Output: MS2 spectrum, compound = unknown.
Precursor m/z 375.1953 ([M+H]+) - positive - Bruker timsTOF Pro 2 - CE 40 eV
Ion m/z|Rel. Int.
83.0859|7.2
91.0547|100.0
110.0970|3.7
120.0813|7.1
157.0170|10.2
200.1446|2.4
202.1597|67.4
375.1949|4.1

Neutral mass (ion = [M+H]+): 375.1953 - 1.0073 = 374.1880 Da.
A 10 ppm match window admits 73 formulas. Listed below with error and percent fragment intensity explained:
C15H24F2N6O3 +0.6 ppm, 100%
C20H27ClN4O +1.8 ppm, 100%
C19H27N4O2P +2.3 ppm, 100%
C18H23FN6O2 +3.7 ppm, 100%
The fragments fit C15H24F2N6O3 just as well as C20H27ClN4O, but the true formula is C20H27ClN4O (+1.8 ppm, RDBE 9).
Top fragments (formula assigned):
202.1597 C14H20N+, loss of C6H8ClN3O
157.0170 C6H6ClN2O+, loss of C14H22N2
120.0813 C8H10N+, loss of C12H18ClN3O
110.0970 C7H12N+, loss of C13H16ClN3O
91.0547 C7H7+, loss of C13H21ClN4O; benzyl/tropylium
83.0859 C6H11+, loss of C14H17ClN4O
The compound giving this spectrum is N-(1-benzyl-3,3-dimethylpiperidin-4-yl)-4-chloro-1,5-dimethyl-1H-pyrazole-3-carboxamide, C20H27ClN4O, SMILES Cc1c(Cl)c(C(=O)NC2CCN(Cc3ccccc3)CC2(C)C)nn1C.
